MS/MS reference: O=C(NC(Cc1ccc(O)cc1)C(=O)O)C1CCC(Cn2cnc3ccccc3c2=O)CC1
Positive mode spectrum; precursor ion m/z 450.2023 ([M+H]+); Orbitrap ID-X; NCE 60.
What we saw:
Peak: 67.054 / 22, Peak: 93.069 / 5, Peak: 95.085 / 100, Peak: 119.049 / 6, Peak: 123.044 / 5, Peak: 136.075 / 21, Peak: 147.055 / 68, Peak: 165.054 / 6
